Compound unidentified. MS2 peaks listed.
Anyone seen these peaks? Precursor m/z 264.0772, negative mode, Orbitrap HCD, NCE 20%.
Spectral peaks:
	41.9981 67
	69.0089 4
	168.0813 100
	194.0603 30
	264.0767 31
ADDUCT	[M-H]-
FORMULA	C15H11N3O2
SMILES	N#CC(=NO)C(=O)Nc1ccc(-c2ccccc2)cc1
NAME	DHODH-IN-11
